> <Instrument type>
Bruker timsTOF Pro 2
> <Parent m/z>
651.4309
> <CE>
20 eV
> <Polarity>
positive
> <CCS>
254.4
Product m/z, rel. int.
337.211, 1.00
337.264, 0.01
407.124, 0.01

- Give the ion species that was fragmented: [2M+Na]+
- Exact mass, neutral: 314.2219
- What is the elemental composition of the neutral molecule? C17H26N6
- Interpreted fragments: 337.211 C17H26N6Na+
